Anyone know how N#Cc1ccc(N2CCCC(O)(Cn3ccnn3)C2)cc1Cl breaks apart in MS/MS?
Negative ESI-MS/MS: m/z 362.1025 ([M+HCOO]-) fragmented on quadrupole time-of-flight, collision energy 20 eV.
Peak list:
strong (>30%): 233.0494 [C12H10ClN2O-] 316.0974 [C15H15ClN5O-] 362.1024
medium (5-30%): 68.0260 [C2H2N3-]
